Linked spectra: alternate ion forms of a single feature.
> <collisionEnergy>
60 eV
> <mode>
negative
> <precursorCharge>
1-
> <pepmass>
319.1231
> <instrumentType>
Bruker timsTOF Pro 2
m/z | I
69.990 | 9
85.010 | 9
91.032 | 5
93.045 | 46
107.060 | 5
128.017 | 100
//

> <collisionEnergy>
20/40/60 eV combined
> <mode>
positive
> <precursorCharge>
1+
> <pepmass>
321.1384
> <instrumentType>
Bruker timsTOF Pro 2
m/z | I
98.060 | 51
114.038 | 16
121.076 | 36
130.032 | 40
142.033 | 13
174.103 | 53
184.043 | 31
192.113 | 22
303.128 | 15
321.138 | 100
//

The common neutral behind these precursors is 320.1304 from 319.1231 as [M-H]-, 320.1311 from 321.1384 as [M+H]+.
Formula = C15H20N4O2S
Fragments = from the [M-H]- precursor, 128.017 C5H6NOS-; 107.060 C6H7N2-; 93.045 C5H5N2-
Smiles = Cc1sc(=O)n(CCC(=O)NCCNc2ccccn2)c1C
